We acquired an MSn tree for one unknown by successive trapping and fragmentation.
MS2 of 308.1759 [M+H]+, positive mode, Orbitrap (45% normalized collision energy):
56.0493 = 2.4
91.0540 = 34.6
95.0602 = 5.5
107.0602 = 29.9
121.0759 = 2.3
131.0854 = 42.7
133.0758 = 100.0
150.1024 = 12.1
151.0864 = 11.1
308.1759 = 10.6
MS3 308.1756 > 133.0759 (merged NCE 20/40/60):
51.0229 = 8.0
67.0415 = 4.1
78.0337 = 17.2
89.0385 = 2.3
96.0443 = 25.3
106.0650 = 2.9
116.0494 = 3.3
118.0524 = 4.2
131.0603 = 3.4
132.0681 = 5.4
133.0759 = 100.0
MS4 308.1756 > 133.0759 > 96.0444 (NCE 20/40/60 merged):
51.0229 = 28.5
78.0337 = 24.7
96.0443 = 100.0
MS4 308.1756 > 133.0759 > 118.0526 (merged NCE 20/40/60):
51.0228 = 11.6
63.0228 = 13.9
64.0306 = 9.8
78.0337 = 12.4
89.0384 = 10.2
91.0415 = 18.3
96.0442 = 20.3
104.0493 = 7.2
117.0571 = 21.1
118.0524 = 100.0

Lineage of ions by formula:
C19H22N3O+ -(C11H13NO)-> C8H9N2+ -(CH3)-> C7H6N2+
FORMULA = C19H21N3O
SMILES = O=C(NC1CN(c2ccccn2)C1)C1CCCc2ccccc21
NAME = N-[1-(pyridin-2-yl)azetidin-3-yl]-1,2,3,4-tetrahydronaphthalene-1-carboxamide
